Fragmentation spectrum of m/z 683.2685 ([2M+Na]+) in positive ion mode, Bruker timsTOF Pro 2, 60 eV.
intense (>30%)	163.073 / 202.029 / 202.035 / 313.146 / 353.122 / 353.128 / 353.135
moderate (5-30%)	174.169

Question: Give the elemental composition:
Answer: C18H22N2O2S
Question: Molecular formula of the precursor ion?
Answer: C36H44N4NaO4S2+
Question: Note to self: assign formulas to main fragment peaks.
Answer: 163.073 C8H12NaO2+
Question: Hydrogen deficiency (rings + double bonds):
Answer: 9
Question: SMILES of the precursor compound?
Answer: Cc1nc(-c2ccc(C(=O)N3CCCCCC3CO)cc2)cs1
